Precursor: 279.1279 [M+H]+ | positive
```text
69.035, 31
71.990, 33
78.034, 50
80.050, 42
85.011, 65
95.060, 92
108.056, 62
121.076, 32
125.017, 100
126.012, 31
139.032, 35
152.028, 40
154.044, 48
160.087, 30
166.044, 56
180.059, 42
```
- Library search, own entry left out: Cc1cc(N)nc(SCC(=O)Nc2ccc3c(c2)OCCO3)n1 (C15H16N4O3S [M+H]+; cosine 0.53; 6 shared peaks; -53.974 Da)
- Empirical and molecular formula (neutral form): C13H18N4OS
- Assigned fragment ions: 180.059 C8H10N3S+, 166.044 C7H8N3S+, 154.044 C6H8N3S+, 152.028 C6H6N3S+, 125.017 C5H5N2S+, 108.056 C5H6N3+, 80.050 C5H6N+, 78.034 C5H4N+
- List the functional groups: amide; thioether
- Predicted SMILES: C=CCNC(=O)CSc1nnc(C2CC2)n1C1CC1
- Instrument: Bruker timsTOF Pro 2
- Which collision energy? 60 eV
- CCS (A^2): 164.1
